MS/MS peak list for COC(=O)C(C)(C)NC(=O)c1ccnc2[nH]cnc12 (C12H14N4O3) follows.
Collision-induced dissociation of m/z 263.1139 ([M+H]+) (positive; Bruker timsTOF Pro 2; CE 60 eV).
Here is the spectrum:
HIGH [30-100%]: 118.0403 [C6H4N3+]. MID [5-30%]: 91.0293 145.0511 [C7H5N4+] 146.0354 [C7H4N3O+]. LOW [0-5%]: 64.0191 [C4H2N+] 134.0710.
Collision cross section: 161.2
